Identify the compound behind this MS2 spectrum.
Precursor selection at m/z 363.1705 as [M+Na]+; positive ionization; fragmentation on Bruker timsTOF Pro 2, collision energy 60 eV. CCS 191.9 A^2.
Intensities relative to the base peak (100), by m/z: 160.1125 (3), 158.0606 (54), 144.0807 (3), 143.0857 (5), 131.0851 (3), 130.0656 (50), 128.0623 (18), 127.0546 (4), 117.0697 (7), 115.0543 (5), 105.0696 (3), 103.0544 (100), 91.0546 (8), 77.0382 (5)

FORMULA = C17H28N2O3S
SMILES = CCc1cccc(NC(=O)CN(CCS(C)(=O)=O)C(C)(C)C)c1
NAME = 2-[tert-butyl(2-methanesulfonylethyl)amino]-N-(3-ethylphenyl)acetamide
